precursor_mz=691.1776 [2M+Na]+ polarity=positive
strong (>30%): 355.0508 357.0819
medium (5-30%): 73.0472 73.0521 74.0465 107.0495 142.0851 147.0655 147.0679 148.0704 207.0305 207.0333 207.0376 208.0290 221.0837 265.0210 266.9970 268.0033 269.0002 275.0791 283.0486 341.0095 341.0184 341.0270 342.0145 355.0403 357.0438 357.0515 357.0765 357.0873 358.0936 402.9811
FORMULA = C14H14F4N2O3
FRAGMENTS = 107.0495 C7H7O+, 74.0465 C2H6N2O+
SMILES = c1(NC(=O)C2CCCC(=O)N2)ccc(F)cc1OCC(F)(F)F
INSTRUMENT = Bruker timsTOF Pro 2
COLLISION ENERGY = 60 eV
CCS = 240.8
